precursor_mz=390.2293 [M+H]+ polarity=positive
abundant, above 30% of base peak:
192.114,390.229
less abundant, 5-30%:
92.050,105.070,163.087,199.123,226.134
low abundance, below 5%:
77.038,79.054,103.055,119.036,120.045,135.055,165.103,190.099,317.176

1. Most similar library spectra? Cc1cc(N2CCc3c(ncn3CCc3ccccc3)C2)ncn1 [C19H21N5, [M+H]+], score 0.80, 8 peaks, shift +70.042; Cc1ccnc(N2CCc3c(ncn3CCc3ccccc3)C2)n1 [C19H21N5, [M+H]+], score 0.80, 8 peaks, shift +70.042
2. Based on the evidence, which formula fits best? C23H27N5O
3. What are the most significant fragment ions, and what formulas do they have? 226.134 C14H16N3+; 192.114 C10H14N3O+; 105.070 C8H9+
4. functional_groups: amide; tertiary amine; benzene ring; pyridine; imidazole
5. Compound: dimethyl({5-[1-(2-phenylethyl)-1H,4H,5H,6H,7H-imidazo[4,5-c]pyridine-5-carbonyl]pyridin-2-yl}methyl)amine
6. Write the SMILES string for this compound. CN(C)Cc1ccc(C(=O)N2CCc3c(ncn3CCc3ccccc3)C2)cn1
7. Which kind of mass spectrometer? Bruker timsTOF Pro 2
8. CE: stepped 20/40/60 eV
9. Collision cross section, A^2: 205.6
